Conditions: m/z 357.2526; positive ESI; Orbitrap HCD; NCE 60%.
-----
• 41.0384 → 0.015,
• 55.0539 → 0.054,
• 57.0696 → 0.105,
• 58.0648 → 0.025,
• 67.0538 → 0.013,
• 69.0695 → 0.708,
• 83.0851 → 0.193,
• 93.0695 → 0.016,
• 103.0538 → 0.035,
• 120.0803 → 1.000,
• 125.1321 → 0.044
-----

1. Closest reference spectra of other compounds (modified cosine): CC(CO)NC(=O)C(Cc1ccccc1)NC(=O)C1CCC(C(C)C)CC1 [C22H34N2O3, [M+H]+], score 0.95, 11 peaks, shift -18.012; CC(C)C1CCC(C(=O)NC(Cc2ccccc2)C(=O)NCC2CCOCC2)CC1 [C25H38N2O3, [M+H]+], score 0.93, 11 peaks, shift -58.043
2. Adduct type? [M+H]+
3. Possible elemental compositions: C19H36ClF3 (-1.2 ppm), C15H29FN8O (+1.4 ppm), C12H30F2N8O2 (-1.8 ppm), C22H32N2O2 (-3.0 ppm), C20H31F3N2 (+3.9 ppm); 11 CHNOPSFCl formulas within 5 ppm
4. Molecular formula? C22H32N2O2
5. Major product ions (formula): 120.0803 C8H10N+; 83.0851 C6H11+; 69.0695 C5H9+; 57.0696 C4H9+; 55.0539 C4H7+
6. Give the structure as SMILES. CC(C)C1CCC(C(=O)NC(Cc2ccccc2)C(=O)NC2CC2)CC1
